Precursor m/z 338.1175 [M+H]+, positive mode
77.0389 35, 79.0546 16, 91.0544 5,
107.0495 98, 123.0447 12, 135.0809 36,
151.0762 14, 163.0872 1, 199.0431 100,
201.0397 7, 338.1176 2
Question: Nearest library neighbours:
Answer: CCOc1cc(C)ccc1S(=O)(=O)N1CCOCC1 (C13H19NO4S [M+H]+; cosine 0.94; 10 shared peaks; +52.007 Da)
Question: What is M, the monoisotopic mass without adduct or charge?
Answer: 337.1096
Question: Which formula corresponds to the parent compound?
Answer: C15H19N3O4S
Question: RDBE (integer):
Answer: 8
Question: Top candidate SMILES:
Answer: CCOc1ccc(S(=O)(=O)NCc2nc(C3CC3)no2)c(C)c1
Question: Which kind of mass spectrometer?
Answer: Bruker timsTOF Pro 2
Question: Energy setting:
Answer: 20/40/60 eV combined
Question: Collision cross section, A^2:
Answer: 181.3
